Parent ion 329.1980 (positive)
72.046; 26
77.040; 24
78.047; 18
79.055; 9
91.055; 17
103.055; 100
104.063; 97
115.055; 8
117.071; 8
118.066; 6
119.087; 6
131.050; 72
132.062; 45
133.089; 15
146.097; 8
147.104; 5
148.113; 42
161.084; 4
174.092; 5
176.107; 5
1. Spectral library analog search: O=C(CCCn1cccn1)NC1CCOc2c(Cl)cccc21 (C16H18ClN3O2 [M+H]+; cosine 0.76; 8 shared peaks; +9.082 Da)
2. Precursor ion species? [M+H]+
3. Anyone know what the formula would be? C18H24N4O2
4. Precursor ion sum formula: C18H25N4O2+
5. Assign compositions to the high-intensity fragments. 131.050 C9H7O+, 104.063 C8H8+, 103.055 C8H7+
6. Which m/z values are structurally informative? 91.055 = benzyl/tropylium, 77.040 = phenyl
7. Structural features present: amide; alcohol; secondary amine; benzene ring; pyrazole
8. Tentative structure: CC(NC1CC(O)C1n1cccn1)c1ccc(C(=O)N(C)C)cc1
9. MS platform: Bruker timsTOF Pro 2
10. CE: 60 eV
11. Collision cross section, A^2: 184.3
